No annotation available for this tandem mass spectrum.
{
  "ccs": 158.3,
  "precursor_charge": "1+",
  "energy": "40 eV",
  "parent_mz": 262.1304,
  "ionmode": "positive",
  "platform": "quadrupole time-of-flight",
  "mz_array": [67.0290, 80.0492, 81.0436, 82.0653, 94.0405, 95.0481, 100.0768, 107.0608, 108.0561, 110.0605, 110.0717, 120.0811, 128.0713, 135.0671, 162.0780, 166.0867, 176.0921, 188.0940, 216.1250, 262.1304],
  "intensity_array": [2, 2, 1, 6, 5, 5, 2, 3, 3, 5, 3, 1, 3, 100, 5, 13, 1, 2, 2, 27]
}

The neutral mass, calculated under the [M+H]+ assumption, is 262.1304 - 1.0073 = 261.1231 Da.
Within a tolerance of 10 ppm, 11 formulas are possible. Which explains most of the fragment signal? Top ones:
C12H15N5O2 +2.1 ppm, 100%
C10H20N3O3P -4.2 ppm, 99%
C9H19ClF3N3 +4.5 ppm, 61%
C11H20ClN3O2 -4.9 ppm, 84%
C11H19NO6 +7.2 ppm, 88%
Fragment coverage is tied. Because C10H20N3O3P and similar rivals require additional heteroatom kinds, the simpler C12H15N5O2 is chosen (+2.1 ppm; RDBE 8).
Going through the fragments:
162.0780 C7H8N5+, loss of C5H8O2
135.0671 C6H7N4+, loss of C6H9NO2
110.0605 C6H8NO+, loss of C6H8N4O
95.0481 C6H7O+, loss of C6H9N5O
82.0653 C5H8N+, loss of C7H8N4O2
Observed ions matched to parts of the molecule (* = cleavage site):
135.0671 *c1ccc2nc(C)nn2n1
110.0605 *C(=O)C1CCCN(*)C1
82.0653 *C1CCCN(*)C1
So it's N1(c2ccc3nc(C)nn3n2)CCCC(C(=O)O)C1, which fits C12H15N5O2.
